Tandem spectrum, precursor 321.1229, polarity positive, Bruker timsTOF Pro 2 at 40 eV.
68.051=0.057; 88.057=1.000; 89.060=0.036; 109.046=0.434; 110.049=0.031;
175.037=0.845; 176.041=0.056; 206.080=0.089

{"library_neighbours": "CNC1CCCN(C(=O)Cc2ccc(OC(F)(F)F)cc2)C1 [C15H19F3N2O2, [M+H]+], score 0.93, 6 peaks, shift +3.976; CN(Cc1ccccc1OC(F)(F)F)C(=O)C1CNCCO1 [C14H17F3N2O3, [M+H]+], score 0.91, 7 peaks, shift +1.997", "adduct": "[M+H]+", "candidate_formulas": "C10H18FN6O3P (-1.8 ppm), C14H16F4N2O2 (+2.6 ppm), C13H21ClN2O5 (+5.4 ppm), C10H23Cl2FN4O2 (-8.1 ppm), C10H21N6O2PS (-8.8 ppm); 59 CHNOPSFCl formulas within 10 ppm", "formula": "C14H16F4N2O2", "precursor_ion": "C14H17F4N2O2+", "rdbe": "6", "smiles": "CN(Cc1ccccc1OC(F)(F)F)C(=O)C1CC(F)CN1"}
